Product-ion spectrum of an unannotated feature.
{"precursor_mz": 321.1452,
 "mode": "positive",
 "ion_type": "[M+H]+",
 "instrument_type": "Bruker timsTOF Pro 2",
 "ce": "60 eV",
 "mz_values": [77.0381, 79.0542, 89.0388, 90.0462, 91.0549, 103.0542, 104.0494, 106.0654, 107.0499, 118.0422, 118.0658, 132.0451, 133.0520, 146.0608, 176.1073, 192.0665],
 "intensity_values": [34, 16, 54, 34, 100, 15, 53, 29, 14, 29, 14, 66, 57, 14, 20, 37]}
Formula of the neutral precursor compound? C16H20N2O5. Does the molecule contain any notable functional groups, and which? ester, amide, benzene ring, morpholine. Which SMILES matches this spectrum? CC(=O)OCC(=O)NCc1ccc(C(=O)N2CCOCC2)cc1. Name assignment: ({[4-(morpholine-4-carbonyl)phenyl]methyl}carbamoyl)methyl acetate.
